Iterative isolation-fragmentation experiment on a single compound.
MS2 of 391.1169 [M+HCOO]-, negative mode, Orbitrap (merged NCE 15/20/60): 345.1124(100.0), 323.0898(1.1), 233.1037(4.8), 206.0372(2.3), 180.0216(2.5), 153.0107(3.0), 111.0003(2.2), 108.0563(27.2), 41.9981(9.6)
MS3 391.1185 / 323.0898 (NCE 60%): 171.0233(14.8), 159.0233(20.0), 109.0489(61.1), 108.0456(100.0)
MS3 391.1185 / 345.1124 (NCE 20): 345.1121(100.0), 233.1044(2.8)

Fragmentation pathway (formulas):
C18H20ClN4O4-, minus CH2O2 gives C17H18ClN4O2-
Q: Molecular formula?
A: C17H19ClN4O2
Q: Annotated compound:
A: 4-chloro-N-[(3S,4S)-3-[(2-methylpyrimidin-4-yl)amino]oxan-4-yl]benzamide
Q: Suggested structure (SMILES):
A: Cc1nccc(NC2COCCC2NC(=O)c2ccc(Cl)cc2)n1
